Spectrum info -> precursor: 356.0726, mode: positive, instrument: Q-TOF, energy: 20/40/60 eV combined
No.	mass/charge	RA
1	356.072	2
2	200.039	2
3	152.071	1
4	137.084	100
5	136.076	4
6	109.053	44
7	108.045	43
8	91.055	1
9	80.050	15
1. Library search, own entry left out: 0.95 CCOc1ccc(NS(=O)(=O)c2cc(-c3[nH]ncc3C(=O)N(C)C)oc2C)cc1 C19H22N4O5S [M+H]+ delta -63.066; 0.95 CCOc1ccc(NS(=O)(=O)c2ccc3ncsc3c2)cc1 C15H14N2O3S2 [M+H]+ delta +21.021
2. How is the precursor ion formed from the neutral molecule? [M+H]+
3. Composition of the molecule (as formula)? C16H18ClNO4S
4. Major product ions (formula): 137.084 C8H11NO+; 136.076 C8H10NO+; 109.053 C6H7NO+; 108.045 C6H6NO+; 80.050 C5H6N+
5. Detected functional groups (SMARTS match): aniline nitrogen, sulfonamide, benzene ring, aryl chloride
6. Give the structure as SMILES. CCOc1ccccc1NS(=O)(=O)c1cc(Cl)ccc1OCC
7. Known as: 5-chloro-2-ethoxy-N-(2-ethoxyphenyl)benzene-1-sulfonamide
